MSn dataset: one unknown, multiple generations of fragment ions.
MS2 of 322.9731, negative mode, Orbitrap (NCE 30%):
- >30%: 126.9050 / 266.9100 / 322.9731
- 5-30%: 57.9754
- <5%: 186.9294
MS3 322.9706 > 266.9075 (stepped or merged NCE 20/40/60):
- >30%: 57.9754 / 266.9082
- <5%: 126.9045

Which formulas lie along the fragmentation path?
C9H12IN2OS- -(C4H8)-> C5H4IN2OS-
Which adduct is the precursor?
[M-H]-
Candidate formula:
C9H13IN2OS
Candidate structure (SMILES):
CCCCSc1nc(=O)c(I)c(C)[nH]1
